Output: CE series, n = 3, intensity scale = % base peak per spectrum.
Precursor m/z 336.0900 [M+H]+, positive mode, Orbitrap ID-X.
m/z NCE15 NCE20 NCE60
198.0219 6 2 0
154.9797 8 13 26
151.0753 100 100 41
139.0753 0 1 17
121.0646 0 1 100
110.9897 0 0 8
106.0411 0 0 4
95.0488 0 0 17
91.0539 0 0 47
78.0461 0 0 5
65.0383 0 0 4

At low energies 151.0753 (C9H11O2+) dominates the spectrum; 121.0646 (C8H9O+) does so at high energies.
FRAGMENTS: 154.9797 C6H3O3S+; 151.0753 C9H11O2+; 139.0753 C8H11O2+; 121.0646 C8H9O+; 95.0488 C6H7O+; 91.0539 C7H7+
FORMULA: C16H17NO5S
SMILES: COc1ccc(CN(C)C(=O)c2ccc(C(=O)O)s2)c(OC)c1
